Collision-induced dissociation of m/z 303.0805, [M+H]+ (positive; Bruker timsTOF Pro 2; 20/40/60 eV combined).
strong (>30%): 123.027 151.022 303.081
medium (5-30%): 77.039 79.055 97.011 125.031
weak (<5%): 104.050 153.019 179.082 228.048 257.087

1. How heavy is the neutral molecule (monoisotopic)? 302.0725
2. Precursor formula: C15H15N2O3S+
3. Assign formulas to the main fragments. 151.022 C8H7OS+; 123.027 C7H7S+; 77.039 C6H5+
4. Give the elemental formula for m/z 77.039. C6H5+
5. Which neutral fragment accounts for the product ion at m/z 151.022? C7H8N2O2
6. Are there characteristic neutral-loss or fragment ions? 77.039 = phenyl
7. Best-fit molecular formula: C15H14N2O3S
8. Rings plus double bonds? 10
9. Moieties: amide; nitro; benzene ring; thiophene
10. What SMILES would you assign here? Cc1ccc(NC(=O)c2sccc2C2CC2)cc1[N+](=O)[O-]
11. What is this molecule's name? 3-cyclopropyl-N-(4-methyl-3-nitrophenyl)thiophene-2-carboxamide
